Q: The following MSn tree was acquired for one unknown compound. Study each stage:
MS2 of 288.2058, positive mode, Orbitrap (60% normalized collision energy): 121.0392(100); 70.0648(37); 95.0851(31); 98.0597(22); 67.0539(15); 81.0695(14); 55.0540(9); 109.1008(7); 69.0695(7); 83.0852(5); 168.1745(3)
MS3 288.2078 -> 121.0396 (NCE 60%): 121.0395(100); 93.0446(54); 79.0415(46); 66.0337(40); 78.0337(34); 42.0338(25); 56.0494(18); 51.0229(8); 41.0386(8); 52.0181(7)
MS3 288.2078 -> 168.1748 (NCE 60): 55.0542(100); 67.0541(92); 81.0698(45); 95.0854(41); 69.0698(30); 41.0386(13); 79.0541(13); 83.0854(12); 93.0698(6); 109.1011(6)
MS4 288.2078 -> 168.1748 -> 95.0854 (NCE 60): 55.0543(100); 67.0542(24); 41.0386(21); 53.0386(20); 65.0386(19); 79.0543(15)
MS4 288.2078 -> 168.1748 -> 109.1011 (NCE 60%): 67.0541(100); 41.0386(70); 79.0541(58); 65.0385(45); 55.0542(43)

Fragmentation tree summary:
C17H26N3O+ -(C11H21N)-> C6H5N2O+
C17H26N3O+ -(C6H4N2O)-> C11H22N+ -(C4H11N)-> C7H11+
C17H26N3O+ -(C6H4N2O)-> C11H22N+ -(C3H9N)-> C8H13+
ADDUCT: [M+H]+
FORMULA: C17H25N3O
SMILES: O=C(Nc1ccncc1)N1CCCC1CC1CCCCC1
